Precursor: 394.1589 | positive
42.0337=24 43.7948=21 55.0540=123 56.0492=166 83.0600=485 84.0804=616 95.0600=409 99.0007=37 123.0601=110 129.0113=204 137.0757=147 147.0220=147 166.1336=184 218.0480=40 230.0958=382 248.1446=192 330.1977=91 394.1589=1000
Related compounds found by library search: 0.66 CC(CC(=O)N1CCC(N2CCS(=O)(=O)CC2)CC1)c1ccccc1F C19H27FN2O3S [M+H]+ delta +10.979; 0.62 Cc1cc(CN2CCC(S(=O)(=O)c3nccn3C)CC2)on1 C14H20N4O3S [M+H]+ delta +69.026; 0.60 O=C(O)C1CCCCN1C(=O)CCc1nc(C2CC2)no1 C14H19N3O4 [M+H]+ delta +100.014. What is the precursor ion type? [M+H]+. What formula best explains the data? C19H24FN3O3S. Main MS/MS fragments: 248.1446 C15H19FNO+, 230.0958 C9H16N3O2S+, 147.0220 C4H7N2O2S+, 137.0757 C9H10F+, 129.0113 C4H5N2OS+, 84.0804 C5H10N+, 83.0600 C4H7N2+, 56.0492 C3H6N+. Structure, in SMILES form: Cc1cc(CCC(=O)N2CCC(S(=O)(=O)c3nccn3C)CC2)ccc1F. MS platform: Orbitrap ID-X. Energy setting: merged NCE 20/30/60.
